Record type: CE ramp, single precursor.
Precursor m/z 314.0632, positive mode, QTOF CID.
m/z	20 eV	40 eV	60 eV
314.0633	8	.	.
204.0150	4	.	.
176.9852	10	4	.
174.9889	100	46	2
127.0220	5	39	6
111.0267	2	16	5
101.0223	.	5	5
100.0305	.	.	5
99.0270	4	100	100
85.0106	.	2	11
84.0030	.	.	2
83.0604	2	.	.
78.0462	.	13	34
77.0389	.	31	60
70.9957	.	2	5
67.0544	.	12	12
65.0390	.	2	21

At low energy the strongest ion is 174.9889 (C6H7O2S2+), but at high energy 99.0270 (C5H7S+) outgrows it.
1. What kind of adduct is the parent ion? [M+H]+
2. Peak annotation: 174.9889 C6H7O2S2+, 111.0267 C6H7S+, 99.0270 C5H7S+, 85.0106 C4H5S+
3. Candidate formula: C12H15N3O3S2
4. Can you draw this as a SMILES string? CCc1ccc(S(=O)(=O)NCc2nc(C3CC3)no2)s1
